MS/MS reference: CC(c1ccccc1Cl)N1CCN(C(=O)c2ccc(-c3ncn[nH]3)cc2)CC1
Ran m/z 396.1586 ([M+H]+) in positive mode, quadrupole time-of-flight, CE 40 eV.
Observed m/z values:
77.040 <26> <C6H5+>
103.055 <149> <C8H7+>
139.032 <502> <C8H8Cl+>
144.056 <92> <C8H6N3+>
172.052 <999>
